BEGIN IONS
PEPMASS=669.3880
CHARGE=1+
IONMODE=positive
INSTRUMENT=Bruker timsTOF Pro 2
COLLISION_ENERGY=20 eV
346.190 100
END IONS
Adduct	[2M+Na]+
Neutral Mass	323.1998
Formula	C20H25N3O
